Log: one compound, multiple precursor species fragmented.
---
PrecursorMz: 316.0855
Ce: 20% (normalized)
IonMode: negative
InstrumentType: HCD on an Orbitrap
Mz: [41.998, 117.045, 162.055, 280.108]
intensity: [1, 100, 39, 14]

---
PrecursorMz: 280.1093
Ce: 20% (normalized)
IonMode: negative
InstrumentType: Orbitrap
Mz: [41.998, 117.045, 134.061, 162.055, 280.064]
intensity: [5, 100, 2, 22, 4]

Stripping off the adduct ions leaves 281.1161 from 316.0855 as [M+Cl]-, 281.1166 from 280.1093 as [M-H]-.
Formula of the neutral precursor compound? C16H15N3O2. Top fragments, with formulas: from the [M-H]- precursor, 162.055 C9H8NO2-; 117.045 C7H5N2-; 41.998 CNO-. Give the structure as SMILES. N#Cc1ccc(NC(=O)NCC(O)c2ccccc2)cc1.
